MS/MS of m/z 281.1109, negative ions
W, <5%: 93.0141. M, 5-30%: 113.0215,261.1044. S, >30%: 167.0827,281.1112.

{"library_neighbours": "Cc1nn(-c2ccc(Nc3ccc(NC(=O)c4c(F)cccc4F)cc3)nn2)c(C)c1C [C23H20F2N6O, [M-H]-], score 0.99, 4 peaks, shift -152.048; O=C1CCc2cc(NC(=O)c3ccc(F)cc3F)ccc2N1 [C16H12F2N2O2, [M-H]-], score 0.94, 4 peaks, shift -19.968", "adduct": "[M-H]-", "formula": "C14H16F2N2O2", "fragments": "261.1044 C14H14FN2O2-; 167.0827 C8H11N2O2-; 113.0215 C6H3F2-", "smiles": "NC(=O)C1(NC(=O)c2cc(F)ccc2F)CCCCC1", "instrument": "Bruker timsTOF Pro 2", "collision_energy": "20 eV", "ccs": "161.6"}
